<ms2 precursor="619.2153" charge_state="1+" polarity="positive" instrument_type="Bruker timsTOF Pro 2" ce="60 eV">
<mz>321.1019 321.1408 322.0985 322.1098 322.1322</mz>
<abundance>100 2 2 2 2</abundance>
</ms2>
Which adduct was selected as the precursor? [2M+Na]+. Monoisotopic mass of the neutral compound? 298.1129. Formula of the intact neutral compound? C14H16F2N2O3. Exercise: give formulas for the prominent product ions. 321.1019 C14H16F2N2NaO3+.
